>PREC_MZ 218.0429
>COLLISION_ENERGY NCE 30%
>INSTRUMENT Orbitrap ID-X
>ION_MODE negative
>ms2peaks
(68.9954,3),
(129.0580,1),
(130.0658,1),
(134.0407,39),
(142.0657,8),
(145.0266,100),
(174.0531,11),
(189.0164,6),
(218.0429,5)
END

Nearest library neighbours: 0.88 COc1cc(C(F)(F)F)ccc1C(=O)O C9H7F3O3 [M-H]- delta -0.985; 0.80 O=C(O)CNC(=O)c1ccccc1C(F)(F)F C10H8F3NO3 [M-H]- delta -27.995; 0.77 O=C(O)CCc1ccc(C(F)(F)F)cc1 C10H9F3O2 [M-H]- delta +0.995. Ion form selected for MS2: [M-H]-. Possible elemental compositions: C7H5N7O2 (-1.4 ppm), C9H8F3NO2 (-2.5 ppm), C6H9N3O6 (+4.8 ppm); 5 CHNOPSFCl formulas within 5 ppm. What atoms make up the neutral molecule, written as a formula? C9H8F3NO2. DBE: 5. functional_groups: carboxylic acid, aniline nitrogen, benzene ring, trifluoromethyl. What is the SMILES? O=C(O)CNc1ccccc1C(F)(F)F.
